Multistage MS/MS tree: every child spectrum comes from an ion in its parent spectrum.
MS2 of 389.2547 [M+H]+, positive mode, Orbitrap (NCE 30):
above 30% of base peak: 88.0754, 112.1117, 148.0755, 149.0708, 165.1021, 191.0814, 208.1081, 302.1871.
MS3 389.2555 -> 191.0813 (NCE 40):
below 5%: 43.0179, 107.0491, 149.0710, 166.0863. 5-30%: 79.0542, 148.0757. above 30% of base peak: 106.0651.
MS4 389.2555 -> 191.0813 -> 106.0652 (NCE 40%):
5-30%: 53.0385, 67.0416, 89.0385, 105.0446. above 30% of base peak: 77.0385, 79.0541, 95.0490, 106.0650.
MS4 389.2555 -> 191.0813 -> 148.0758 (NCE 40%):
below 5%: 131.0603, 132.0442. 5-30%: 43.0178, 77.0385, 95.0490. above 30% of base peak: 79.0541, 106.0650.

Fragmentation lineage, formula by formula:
C21H33N4O3+ -(C11H22N2O)-> C10H11N2O2+ -(C3H3NO2)-> C7H8N+
C21H33N4O3+ -(C11H22N2O)-> C10H11N2O2+ -(CHNO)-> C9H10NO+
Assigned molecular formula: C21H32N4O3
Compound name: N-(3-{[({[1-(morpholin-4-yl)cyclohexyl]methyl}carbamoyl)amino]methyl}phenyl)acetamide
Best-matching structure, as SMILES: CC(=O)Nc1cccc(CNC(=O)NCC2(N3CCOCC3)CCCCC2)c1
